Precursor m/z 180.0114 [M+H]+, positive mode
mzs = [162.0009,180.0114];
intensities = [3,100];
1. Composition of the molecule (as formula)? C8H5NO2S
2. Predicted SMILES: O=C(O)c1csc2cccnc12
3. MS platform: Orbitrap ID-X
4. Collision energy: NCE 20
